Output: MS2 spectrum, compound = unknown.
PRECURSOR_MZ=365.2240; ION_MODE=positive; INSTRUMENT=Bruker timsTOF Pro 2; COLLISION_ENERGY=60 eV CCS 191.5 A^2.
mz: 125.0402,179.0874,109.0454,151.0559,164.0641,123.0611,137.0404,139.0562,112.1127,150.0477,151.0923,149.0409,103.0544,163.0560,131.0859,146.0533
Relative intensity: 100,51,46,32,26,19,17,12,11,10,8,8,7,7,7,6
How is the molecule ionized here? [M+H]+. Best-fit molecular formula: C20H29FN2O3. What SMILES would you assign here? COCC1(C)CCN(C(=O)NC2CC(C)(C)Oc3cc(F)ccc32)CC1.
